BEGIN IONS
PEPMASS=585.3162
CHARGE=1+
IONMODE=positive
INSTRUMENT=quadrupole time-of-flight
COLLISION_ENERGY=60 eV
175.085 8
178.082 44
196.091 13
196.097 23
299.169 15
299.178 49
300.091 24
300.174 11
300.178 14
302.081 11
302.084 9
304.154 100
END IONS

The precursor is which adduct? [2M+Na]+. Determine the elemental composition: C15H23NO4. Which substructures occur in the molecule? carboxylic acid, amide. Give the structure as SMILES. O=C(O)CCN(C(=O)CC1C=CCC1)C1CCOCC1.
